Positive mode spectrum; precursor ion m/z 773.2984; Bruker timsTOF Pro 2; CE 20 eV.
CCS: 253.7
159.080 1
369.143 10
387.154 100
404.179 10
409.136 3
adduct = [2M+H]+
formula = C18H21F3N2O4
smiles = Cc1cccc(CC(CNC(=O)C2CC(=O)N(CC(F)(F)F)C2)C(=O)O)c1
name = 2-[(3-methylphenyl)methyl]-3-{[5-oxo-1-(2,2,2-trifluoroethyl)pyrrolidin-3-yl]formamido}propanoic acid
